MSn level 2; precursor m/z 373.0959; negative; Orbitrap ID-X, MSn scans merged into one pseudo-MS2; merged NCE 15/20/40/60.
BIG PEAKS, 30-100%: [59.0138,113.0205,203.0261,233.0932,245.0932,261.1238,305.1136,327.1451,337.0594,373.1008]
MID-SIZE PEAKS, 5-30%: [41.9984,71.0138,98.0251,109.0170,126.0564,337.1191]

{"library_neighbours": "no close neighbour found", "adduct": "[M+Cl]-", "formula": "C19H18N2O4", "diagnostic_ions": "41.9984 = cyanate", "smiles": "Cc1cc(NC(=O)c2ccc3c(c2)OCO3)ccc1N1CCCC1=O"}
